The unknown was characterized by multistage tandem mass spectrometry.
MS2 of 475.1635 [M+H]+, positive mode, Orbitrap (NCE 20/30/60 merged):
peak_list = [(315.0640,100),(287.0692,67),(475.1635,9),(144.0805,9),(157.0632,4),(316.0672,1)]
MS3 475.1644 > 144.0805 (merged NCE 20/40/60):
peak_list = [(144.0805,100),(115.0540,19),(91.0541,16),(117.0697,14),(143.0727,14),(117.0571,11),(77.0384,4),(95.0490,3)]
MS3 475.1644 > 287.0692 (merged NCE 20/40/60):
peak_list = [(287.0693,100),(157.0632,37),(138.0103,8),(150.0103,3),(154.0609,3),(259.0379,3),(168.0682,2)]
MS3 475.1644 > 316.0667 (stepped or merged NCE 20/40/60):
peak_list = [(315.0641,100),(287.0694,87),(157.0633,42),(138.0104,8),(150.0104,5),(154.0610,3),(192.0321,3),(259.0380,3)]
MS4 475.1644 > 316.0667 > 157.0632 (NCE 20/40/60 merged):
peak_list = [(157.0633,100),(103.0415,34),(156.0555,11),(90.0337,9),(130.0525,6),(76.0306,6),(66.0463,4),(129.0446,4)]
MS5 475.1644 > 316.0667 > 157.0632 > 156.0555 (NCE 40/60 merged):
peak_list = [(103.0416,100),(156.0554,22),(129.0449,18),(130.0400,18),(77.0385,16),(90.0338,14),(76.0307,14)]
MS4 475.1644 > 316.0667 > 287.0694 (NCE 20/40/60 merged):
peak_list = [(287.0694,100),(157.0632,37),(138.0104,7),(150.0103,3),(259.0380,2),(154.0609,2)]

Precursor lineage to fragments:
C25H24ClN6O2+ -(C15H14ClN5O2)-> C10H10N+
C25H24ClN6O2+ -(C11H12N2O)-> C14H12ClN4O+
Formula	C25H23ClN6O2
Smiles	C(=O)(CCCc1nnc2c(=O)n(-c3ccc(Cl)cc3)ccn12)NCCc1c[nH]c2ccccc12
Name	4-[7-(4-CHLOROPHENYL)-8-OXO-7H,8H-[1,2,4]TRIAZOLO[4,3-A]PYRAZIN-3-YL]-N-[2-(1H-INDOL-3-YL)ETHYL]BUTANAMIDE
